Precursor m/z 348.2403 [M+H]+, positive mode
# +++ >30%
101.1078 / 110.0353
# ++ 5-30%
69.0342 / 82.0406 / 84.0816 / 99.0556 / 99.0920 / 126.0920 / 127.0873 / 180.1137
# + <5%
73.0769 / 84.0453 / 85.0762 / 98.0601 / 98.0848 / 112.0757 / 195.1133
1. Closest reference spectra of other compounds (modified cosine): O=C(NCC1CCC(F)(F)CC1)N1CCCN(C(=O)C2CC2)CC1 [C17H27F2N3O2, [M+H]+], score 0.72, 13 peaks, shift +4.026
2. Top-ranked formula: C18H29N5O2
3. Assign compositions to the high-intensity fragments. 180.1137 C9H14N3O+; 127.0873 C6H11N2O+; 126.0920 C7H12NO+; 110.0353 C4H4N3O+; 101.1078 C5H13N2+; 84.0816 C5H10N+; 82.0406 C3H4N3+; 69.0342 C4H5O+
4. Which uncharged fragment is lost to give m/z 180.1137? C9H16N2O
5. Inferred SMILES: CC(C)CCn1ccc(NC(=O)N2CCCN(C(=O)C3CC3)CC2)n1
6. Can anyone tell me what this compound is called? 4-cyclopropanecarbonyl-N-[1-(3-methylbutyl)-1H-pyrazol-3-yl]-1,4-diazepane-1-carboxamide
7. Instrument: Bruker timsTOF Pro 2
8. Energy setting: 60 eV
9. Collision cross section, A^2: 184.1
